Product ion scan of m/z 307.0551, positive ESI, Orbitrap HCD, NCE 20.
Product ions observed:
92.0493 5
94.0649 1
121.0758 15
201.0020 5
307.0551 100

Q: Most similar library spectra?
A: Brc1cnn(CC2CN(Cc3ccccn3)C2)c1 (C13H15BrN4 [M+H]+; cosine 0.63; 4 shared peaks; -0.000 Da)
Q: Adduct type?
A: [M+H]+
Q: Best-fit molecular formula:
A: C13H15BrN4
Q: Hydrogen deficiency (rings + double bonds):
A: 8
Q: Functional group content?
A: tertiary amine; pyridine; pyrazole; aryl bromide
Q: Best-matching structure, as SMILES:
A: Brc1cnn(CC2CN(Cc3cccnc3)C2)c1
